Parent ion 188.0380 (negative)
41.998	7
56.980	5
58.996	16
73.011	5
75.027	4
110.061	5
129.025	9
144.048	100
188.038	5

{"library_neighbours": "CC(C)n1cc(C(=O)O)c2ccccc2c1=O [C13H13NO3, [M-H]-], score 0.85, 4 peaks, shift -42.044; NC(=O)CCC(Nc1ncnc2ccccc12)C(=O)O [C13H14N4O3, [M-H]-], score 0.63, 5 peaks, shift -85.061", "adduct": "[M-H]-", "formula": "C7H11NO3S", "fragments": "144.048 C6H10NOS-; 129.025 C5H7NOS-; 110.061 C6H8NO-; 75.027 C3H7S-; 73.011 C3H5S-; 58.996 C2H3S-; 56.980 C2HS-; 41.998 CNO-", "groups": "carboxylic acid; lactam; thioether", "smiles": "CC1(C)SCC(C(=O)O)NC1=O", "name": "(3S)-6,6-dimethyl-5-oxothiomorpholine-3-carboxylic acid", "instrument": "Orbitrap ID-X", "collision_energy": "NCE 30"}
